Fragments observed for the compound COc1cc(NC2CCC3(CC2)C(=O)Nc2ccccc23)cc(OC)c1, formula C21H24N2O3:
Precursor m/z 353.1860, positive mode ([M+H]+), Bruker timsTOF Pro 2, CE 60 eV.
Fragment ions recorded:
67.055, 12 <C5H7+>; 77.039, 14 <C6H5+>; 82.065, 16 <C5H8N+>; 96.045, 20 <C5H6NO+>; 104.050, 10 <C7H6N+>; 106.066, 18 <C7H8N+>; 111.068, 48 <C6H9NO+>; 118.065, 12 <C8H8N+>; 122.061, 12 <C7H8NO+>; 123.068, 11 <C7H9NO+>; 128.050, 65 <C9H6N+>; 130.066, 100 <C9H8N+>; 132.045, 45 <C8H6NO+>; 134.061, 34 <C8H8NO+>; 139.063, 26 <C7H9NO2+>; 144.081, 11 <C10H10N+>; 146.061, 74 <C9H8NO+>; 154.087, 43 <C8H12NO2+>; 158.061, 62 <C10H8NO+>; 167.074, 16 <C12H9N+>
CCS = 186.0
